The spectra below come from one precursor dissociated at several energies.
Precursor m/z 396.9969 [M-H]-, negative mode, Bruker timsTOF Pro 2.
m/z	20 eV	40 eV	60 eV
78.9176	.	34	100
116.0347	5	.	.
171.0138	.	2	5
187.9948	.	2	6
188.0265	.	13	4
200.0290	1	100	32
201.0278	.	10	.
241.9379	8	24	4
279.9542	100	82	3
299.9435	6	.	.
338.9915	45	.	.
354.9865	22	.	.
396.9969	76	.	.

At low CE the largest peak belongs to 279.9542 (C10H7BrN3S-); by high CE, 78.9176 (Br-) is largest.
- Formula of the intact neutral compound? C14H15BrN4O3S
- Assigned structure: CC(=O)N1CC(OCC(=O)Nc2cc(-c3ccc(Br)s3)n[nH]2)C1
